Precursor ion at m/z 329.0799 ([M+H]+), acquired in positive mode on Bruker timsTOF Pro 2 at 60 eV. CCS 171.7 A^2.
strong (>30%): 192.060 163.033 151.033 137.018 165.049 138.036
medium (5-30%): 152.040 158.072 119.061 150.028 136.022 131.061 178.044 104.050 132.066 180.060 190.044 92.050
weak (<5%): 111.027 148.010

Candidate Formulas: C13H16N2O6S (-0.9 ppm), C9H18ClF4N2O2P (-1.3 ppm), C19H14F2OS (-2.2 ppm), C12H11F3N6S (+2.5 ppm), C22H10F2O (+8.1 ppm); 92 CHNOPSFCl formulas within 10 ppm
Formula: C12H11F3N6S
Fragments: 192.060 C9H10N3S+; 165.049 C8H9N2S+; 163.033 C8H7N2S+; 151.033 C7H7N2S+; 150.028 C4H3F3N3+
Smiles: c12ncnc(NCc3nc(C(F)(F)F)n[nH]3)c1c(C)c(C)s2
